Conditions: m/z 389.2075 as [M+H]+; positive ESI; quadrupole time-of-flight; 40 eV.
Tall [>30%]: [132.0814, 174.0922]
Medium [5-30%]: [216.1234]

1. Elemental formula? C21H28N2O5
2. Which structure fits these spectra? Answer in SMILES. COC(C(=O)O)C1CCN(C(=O)CC2c3ccccc3CCN2C(C)=O)CC1
